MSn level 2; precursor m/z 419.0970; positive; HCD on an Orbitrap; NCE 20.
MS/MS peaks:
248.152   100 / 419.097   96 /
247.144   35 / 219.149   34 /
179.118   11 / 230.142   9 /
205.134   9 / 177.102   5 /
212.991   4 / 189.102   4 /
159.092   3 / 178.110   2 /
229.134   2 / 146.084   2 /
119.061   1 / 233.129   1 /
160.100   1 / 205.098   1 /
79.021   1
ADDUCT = [M+H]+
FORMULA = C20H23BrN2O3
SMILES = c1cc(OC(C)(C)C(=O)Nc2ccccc2N2CCOCC2)ccc1Br
